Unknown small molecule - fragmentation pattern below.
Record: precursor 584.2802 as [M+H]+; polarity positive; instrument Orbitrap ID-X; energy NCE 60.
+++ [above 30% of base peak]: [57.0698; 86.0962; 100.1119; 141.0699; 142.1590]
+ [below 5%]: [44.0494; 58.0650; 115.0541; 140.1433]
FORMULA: C33H43Cl2N3O2
SMILES: CC(C)CN(CC(=O)N1CCN(CC(OCc2ccc3ccccc3c2)c2ccc(Cl)cc2Cl)CC1)CC(C)C
